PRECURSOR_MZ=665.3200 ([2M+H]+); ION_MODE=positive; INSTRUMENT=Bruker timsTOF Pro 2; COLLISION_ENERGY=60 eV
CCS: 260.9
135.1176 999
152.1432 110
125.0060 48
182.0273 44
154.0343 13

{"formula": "C18H24N2O2S", "smiles": "Cc1ccc(C(=O)NCC(=O)NC23CC4CC(CC(C4)C2)C3)s1", "name": "N-(adamantan-1-yl)-2-[(5-methylthiophen-2-yl)formamido]acetamide"}
